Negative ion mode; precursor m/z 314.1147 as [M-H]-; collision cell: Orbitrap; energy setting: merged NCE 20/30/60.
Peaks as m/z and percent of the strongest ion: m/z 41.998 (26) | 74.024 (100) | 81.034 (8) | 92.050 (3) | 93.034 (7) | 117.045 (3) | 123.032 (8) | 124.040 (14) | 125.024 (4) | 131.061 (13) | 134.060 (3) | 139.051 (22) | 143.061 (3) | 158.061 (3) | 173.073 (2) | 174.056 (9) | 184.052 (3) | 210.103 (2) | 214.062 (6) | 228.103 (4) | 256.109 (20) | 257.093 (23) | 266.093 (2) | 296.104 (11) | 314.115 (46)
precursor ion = C16H16N3O4-
neutral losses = H2O (water) to 296.104
diagnostic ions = 41.998 = cyanate
formula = C16H17N3O4
rdbe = 10
smiles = CC(=NNC(=O)c1ccoc1C)c1ccccc1OCC(N)=O
